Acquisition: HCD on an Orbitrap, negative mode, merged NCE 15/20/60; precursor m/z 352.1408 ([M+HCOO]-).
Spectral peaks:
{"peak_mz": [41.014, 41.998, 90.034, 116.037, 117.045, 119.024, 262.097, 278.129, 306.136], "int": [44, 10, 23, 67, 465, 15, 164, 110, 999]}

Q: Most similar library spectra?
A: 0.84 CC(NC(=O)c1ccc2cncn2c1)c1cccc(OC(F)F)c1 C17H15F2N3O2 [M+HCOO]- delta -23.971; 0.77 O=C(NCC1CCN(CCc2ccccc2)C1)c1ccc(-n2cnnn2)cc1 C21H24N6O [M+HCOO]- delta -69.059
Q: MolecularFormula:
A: C17H17N5O
Q: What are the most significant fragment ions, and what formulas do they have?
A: 306.136 C17H16N5O-
Q: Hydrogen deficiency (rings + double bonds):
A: 12
Q: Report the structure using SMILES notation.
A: CC(C)c1ccc(NC(=O)c2cccc(-n3cnnn3)c2)cc1
